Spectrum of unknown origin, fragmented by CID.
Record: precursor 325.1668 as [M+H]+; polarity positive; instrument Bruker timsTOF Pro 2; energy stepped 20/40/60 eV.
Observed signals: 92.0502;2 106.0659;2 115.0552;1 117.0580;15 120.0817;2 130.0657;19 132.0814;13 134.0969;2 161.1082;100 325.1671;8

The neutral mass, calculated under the [M+H]+ assumption, is 325.1668 - 1.0073 = 324.1595 Da.
Accurate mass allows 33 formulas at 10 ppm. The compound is C18H20N4O2 (+2.8 ppm, 11 rings plus double bonds).
Fragments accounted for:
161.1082 C10H13N2+, loss of C8H8N2O2
132.0814 C9H10N+, loss of C9H11N3O2
130.0657 C9H8N+, loss of C9H13N3O2
117.0580 C8H7N+, loss of C10H14N3O2
Pieces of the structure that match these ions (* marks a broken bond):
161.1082 *CN1CCC(c2cccnc2)C1
132.0814 *CCC(C*)c1cccnc1
130.0657 *CCC(C*)c1cccnc1
ID: Cc1cc(-c2nnc(CN3CCC(c4cccnc4)C3)o2)c(C)o1  FORMULA: C18H20N4O2
Stereochemistry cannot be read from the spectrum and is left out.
